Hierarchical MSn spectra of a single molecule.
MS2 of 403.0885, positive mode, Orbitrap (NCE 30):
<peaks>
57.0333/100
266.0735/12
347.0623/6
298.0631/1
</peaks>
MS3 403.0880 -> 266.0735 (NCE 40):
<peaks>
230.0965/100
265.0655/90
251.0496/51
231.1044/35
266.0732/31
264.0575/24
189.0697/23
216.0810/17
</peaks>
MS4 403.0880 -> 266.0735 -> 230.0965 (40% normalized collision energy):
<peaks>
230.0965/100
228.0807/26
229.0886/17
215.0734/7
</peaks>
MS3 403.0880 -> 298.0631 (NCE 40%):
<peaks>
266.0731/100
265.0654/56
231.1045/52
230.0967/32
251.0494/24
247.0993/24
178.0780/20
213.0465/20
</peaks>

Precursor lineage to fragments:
C20H20ClN2O3S+ -(C3H7NO3S)-> C17H13ClN+ -(ClH)-> C17H12N+
{"adduct": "[M+H]+", "formula": "C20H19ClN2O3S", "smiles": "n1(-c2ccc(S(N)(=O)=O)cc2)c(-c2ccc(Cl)cc2)cc(C(=O)CC)c1C"}
